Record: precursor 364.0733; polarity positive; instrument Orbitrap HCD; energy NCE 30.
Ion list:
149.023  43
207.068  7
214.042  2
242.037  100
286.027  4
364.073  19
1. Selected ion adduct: [M+H-H2O]+
2. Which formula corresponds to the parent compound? C21H16ClNO4
3. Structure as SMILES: O=C(Nc1ccc(Cl)cc1C(O)c1ccccc1)c1ccc2c(c1)OCO2
